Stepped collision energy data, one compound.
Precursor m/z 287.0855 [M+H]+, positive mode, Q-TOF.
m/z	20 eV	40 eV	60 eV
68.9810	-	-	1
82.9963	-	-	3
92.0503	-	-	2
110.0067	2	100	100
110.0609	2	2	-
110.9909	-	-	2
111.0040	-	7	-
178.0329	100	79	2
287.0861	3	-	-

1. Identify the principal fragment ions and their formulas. 178.0329 C9H8NOS+
2. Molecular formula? C15H14N2O2S
3. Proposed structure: Cc1ccn(Cc2nc(-c3cccs3)oc2C)c(=O)c1
